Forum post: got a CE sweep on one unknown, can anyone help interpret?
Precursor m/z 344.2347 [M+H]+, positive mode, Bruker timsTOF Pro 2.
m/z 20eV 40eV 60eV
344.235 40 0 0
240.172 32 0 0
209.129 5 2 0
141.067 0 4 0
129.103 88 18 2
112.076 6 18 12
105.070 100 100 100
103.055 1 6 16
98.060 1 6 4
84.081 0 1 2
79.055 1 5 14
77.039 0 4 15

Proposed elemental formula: C20H29N3O2. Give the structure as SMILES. c1cccc(C(C)N(CC2CCC2)C(=O)NC2CCC(=O)N(C)C2)c1.
